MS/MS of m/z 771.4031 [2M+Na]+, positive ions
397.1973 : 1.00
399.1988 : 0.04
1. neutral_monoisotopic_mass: 374.2066
2. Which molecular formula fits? C18H26N6O3
3. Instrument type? Bruker timsTOF Pro 2
4. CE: 20/40/60 eV combined
5. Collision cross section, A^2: 257.7
